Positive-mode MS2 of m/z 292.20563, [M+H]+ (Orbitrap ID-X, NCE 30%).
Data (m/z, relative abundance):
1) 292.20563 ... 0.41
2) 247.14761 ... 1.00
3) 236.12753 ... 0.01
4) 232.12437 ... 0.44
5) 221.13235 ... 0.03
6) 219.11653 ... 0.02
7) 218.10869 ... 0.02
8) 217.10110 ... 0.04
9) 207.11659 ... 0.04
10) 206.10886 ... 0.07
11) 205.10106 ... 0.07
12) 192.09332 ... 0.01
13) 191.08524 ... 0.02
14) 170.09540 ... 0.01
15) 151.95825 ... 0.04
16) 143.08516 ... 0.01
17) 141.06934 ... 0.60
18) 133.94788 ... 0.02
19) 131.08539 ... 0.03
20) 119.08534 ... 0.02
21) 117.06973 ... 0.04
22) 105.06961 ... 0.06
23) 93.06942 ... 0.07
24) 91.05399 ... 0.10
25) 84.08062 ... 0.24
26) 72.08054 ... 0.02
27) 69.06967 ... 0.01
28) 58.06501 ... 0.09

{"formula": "C21H25N", "smiles": "CN(C)CCC=C1c2ccccc2C(C)(C)c2ccccc21", "name": "Melitracen"}
